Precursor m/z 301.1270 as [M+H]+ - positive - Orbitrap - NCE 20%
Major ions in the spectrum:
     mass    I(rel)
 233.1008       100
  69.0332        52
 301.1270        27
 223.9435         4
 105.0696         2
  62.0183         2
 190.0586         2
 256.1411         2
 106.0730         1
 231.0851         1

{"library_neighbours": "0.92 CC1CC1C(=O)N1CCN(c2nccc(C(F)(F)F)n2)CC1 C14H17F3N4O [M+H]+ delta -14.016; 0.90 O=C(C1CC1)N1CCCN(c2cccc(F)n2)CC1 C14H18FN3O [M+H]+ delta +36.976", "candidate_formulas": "C13H15F3N4O (-0.2 ppm), C11H12N10O (+0.6 ppm), C10H25ClN4S2 (-4.0 ppm), C9H17N8O2P (-4.9 ppm); 20 CHNOPSFCl formulas within 5 ppm", "formula": "C13H15F3N4O", "smiles": "O=C(C1CC1)N1CCN(c2nccc(C(F)(F)F)n2)CC1"}
